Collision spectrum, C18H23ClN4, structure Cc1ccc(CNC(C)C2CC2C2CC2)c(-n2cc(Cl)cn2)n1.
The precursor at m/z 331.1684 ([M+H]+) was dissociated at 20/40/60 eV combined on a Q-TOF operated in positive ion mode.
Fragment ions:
BIG PEAKS (30-100%):
206.0484,109.1018
MID-SIZE PEAKS (5-30%):
67.0552,331.1696,223.0750,170.0718,81.0707,179.0374,171.0789,79.0551,143.0608
SMALL PEAKS (0-5%):
65.0396,116.0503,132.0688,107.0863,145.0764
Collision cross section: 183.4
